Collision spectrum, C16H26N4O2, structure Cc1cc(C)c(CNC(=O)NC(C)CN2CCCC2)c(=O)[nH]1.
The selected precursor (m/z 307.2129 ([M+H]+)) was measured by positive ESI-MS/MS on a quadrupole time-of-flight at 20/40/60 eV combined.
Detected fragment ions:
        mass       I(rel)          ion
     136.077          100     C8H10NO+
     155.119           76    C8H15N2O+
     112.113           34      C7H14N+
     153.103           25    C8H13N2O+
     108.082           10      C7H10N+
     307.214            9  C16H27N4O2+
     129.140            4     C7H17N2+
      93.059            4       C6H7N+
     113.072            4     C5H9N2O+
     101.072            4     C4H9N2O+
     110.097            3      C7H12N+
Collision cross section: 175.0
